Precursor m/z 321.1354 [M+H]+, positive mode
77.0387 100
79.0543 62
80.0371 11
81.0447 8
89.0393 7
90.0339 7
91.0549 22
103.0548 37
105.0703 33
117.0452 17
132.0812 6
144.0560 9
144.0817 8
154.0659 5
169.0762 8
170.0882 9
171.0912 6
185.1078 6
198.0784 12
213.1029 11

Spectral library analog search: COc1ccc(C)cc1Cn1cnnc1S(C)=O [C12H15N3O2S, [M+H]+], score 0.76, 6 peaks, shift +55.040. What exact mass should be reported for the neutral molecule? 320.1273. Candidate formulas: C18H16N4O2 (+2.5 ppm), C18H24OS2 (+4.0 ppm), C10H20F4N4OS (-4.0 ppm), C7H22ClFN8OS (-8.9 ppm); 50 CHNOPSFCl formulas within 10 ppm. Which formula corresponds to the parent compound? C18H16N4O2. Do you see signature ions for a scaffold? 77.0387 = phenyl. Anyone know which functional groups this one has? amide, benzene ring, pyridine. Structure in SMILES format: c1(Oc2ccc(C)c(C)c2)ccc(NC(=O)c2ccnnc2)cn1. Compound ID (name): N-[6-(3,4-dimethylphenoxy)pyridin-3-yl]pyridazine-4-carboxamide. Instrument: Bruker timsTOF Pro 2. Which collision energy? 60 eV. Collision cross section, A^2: 187.6.
